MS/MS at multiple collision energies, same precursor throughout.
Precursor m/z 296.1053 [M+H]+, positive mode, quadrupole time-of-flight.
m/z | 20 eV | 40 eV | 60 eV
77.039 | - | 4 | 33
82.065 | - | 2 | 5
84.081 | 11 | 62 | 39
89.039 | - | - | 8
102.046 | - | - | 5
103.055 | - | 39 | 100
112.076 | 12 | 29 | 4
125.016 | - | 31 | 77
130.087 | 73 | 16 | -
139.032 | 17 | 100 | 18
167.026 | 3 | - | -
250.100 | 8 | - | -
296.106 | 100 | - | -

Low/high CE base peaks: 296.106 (C15H19ClNO3+) / 103.055 (C8H7+).
1. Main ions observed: 139.032 C8H8Cl+, 130.087 C6H12NO2+, 125.016 C7H6Cl+, 112.076 C6H10NO+, 103.055 C8H7+, 84.081 C5H10N+, 77.039 C6H5+
2. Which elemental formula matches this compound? C15H18ClNO3
3. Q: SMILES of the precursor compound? CC1(C(=O)O)CCN(C(=O)CCc2ccccc2Cl)C1
